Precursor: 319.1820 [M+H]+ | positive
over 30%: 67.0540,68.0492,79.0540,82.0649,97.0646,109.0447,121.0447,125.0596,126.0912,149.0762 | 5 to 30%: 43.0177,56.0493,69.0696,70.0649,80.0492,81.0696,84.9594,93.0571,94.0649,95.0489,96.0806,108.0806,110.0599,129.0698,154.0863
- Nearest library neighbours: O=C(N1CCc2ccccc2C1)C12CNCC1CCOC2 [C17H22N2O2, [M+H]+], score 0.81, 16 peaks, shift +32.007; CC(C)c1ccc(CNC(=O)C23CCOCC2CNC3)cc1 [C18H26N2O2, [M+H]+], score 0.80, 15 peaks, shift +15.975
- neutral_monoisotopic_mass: 318.1744
- Elemental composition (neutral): C18H23FN2O2
- How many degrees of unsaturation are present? 8
- Canonical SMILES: O=C(NCC1(c2ccc(F)cc2)CC1)C12CNCC1CCOC2
- Instrument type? Orbitrap ID-X
- Energy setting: NCE 60
